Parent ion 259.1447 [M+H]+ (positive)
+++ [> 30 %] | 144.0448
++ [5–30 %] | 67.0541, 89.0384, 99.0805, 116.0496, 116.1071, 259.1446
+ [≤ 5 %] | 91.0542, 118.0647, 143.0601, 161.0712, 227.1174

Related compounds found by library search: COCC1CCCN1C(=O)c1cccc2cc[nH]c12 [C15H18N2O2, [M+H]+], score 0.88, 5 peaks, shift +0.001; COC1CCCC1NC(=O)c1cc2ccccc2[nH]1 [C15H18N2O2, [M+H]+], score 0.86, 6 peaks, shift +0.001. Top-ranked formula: C15H18N2O2. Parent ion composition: C15H19N2O2+. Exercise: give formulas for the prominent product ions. 144.0448 C9H6NO+; 116.1071 C6H14NO+; 116.0496 C8H6N+; 99.0805 C6H11O+; 67.0541 C5H7+. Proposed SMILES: COCC(NC(=O)c1c[nH]c2ccccc12)C1CC1. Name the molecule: N-(1-cyclopropyl-2-methoxyethyl)-1H-indole-3-carboxamide. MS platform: Bruker timsTOF Pro 2. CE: 20/40/60 eV combined. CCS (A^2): 158.8.
